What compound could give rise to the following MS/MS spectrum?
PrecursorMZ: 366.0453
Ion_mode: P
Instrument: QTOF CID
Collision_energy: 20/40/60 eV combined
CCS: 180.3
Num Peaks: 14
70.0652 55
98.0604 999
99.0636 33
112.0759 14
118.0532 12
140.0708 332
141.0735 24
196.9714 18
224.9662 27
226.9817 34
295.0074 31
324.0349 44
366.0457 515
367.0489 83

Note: [M+H]+ assumed; M = 366.0453 - 1.0073 = 365.0380 Da.
The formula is C15H16BrN3O3 (+1.4 ppm, RDBE 9).
Breaking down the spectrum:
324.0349 C13H15BrN3O2+, loss of ketene (C2H2O)
226.9817 C8H8BrN2O+, loss of C7H9NO2
140.0708 C7H10NO2+, loss of C8H7BrN2O
98.0604 C5H8NO+, loss of C10H9BrN2O2
70.0652 C4H8N+, loss of C11H9BrN2O3; pyrrolinium (proline/pyrrolidine immonium)
Substructures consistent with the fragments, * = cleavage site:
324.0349 *N1CCC(C(=O)N2CC(=O)Nc3ccc(Br)cc32)C1
226.9817 *N1CC(=O)Nc2ccc(Br)cc21
140.0708 *C(=O)C1CCN(C(C)=O)C1
70.0652 *C1CCN(*)C1
It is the C15H16BrN3O3 compound drawn as c1cc2c(cc1Br)N(C(=O)C1CCN(C(C)=O)C1)CC(=O)N2.
